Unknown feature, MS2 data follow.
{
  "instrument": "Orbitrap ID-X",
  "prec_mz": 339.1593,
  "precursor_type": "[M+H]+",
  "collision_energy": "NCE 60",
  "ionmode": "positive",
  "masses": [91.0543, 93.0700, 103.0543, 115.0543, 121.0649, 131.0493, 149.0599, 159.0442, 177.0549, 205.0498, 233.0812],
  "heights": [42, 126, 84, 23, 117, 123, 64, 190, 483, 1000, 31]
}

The [M+H]+ assignment implies a neutral mass of 339.1593 - 1.0073 = 338.1520 Da.
Filtering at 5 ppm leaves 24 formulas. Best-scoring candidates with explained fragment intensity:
C21H22O4 +0.6 ppm, 100%
C19H24F2OS +1.3 ppm, 89%
C16H25F3O2S -2.1 ppm, 79%
C18H23FO5 -2.7 ppm, 100%
Parsimony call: C21H22O4 (+0.6 ppm, RDBE 11) beats C18H23FO5, which covers the fragments equally but needs more heteroatom kinds.
Which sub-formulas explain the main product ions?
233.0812 C13H13O4+, loss of C8H10
93.0700 C7H9+, loss of C14H14O4
91.0543 C7H7+, loss of C14H16O4; benzyl/tropylium
Bond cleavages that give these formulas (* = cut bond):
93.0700 *Cc1ccccc1
91.0543 *Cc1ccccc1
Pretty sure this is 3-benzyl-7,8-diethoxy-4-methyl-2H-chromen-2-one, C21H22O4, SMILES c1cc(OCC)c(OCC)c2oc(=O)c(Cc3ccccc3)c(C)c12.
